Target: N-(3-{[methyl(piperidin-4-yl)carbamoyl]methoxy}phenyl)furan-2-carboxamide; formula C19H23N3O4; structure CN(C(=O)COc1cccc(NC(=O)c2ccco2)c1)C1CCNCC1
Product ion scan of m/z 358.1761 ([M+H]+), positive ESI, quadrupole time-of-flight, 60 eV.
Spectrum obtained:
Small peaks: 136.040 [C7H6NO2+] 67.055 [C5H7+] 82.066 [C5H8N+] 186.056 [C11H8NO2+] 188.070 [C11H10NO2+] 108.046 [C6H6NO+] 204.064 83.073 [C5H9N+] | Mid-size peaks: 148.040 [C8H6NO2+] 96.081 [C6H10N+] 170.061 [C11H8NO+] | Big peaks: 95.013 [C5H3O2+] 84.081 [C5H10N+]
Collision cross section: 180.5
